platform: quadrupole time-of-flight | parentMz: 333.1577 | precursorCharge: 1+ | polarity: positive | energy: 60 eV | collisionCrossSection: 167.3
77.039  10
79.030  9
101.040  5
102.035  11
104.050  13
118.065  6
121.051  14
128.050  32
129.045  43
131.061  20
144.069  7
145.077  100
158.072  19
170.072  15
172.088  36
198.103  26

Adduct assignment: [M+H]+. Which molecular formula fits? C17H16N8. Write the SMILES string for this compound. c1ccc2c(N3CCN(c4ccc5nncn5n4)CC3)ncnc2c1.
